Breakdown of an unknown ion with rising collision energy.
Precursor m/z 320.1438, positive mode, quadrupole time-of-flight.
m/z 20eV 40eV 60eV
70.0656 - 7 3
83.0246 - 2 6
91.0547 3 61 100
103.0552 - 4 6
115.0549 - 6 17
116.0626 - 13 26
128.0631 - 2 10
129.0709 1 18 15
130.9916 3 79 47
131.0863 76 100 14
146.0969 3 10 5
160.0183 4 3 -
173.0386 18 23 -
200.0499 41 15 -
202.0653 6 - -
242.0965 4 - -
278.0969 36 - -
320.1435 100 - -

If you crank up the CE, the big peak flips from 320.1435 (C16H22N3O2S+) to 91.0547 (C7H7+).
1. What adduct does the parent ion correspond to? [M+H]+
2. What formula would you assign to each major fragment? 278.0969 C13H16N3O2S+, 146.0969 C10H12N+, 131.0863 C10H11+, 130.9916 C3H3N2O2S+, 129.0709 C10H9+, 128.0631 C10H8+, 116.0626 C9H8+, 115.0549 C9H7+
3. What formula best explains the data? C16H21N3O2S
4. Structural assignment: CC(C)n1cc(S(=O)(=O)N2CCCC2c2ccccc2)cn1
